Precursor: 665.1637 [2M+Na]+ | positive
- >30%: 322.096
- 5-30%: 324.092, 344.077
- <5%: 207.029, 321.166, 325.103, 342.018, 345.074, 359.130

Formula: C15H16ClN3O3
Instrument: Bruker timsTOF Pro 2
Collision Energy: stepped 20/40/60 eV
Ccs: 231.8
